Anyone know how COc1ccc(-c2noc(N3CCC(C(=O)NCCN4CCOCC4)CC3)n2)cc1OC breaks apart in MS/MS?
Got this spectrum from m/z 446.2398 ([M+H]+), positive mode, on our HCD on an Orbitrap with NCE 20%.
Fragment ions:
- intense [> 30 %]: 446.239 [C22H32N5O5+],114.091 [C6H12NO+]
- moderate [5–30 %]: 224.176 [C12H22N3O+],181.097 [C9H13N2O2+]
- faint [≤ 5 %]: 359.171 [C18H23N4O4+],268.166
